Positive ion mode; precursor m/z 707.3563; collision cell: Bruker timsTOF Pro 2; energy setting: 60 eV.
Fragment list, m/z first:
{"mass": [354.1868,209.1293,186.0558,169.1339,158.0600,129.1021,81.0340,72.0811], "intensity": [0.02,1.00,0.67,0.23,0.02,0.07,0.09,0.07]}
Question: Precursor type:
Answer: [2M+H]+
Question: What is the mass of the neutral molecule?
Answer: 353.1739
Question: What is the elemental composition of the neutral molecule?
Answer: C20H23N3O3
Question: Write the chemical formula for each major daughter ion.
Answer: 209.1293 C11H17N2O2+; 186.0558 C11H8NO2+; 169.1339 C9H17N2O+; 129.1021 C6H13N2O+; 81.0340 C5H5O+
Question: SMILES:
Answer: CN(C)CCN(Cc1ccco1)C(=O)Cn1ccc(=O)c2ccccc21
Question: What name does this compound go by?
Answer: N-[2-(dimethylamino)ethyl]-N-[(furan-2-yl)methyl]-2-(4-oxo-1,4-dihydroquinolin-1-yl)acetamide
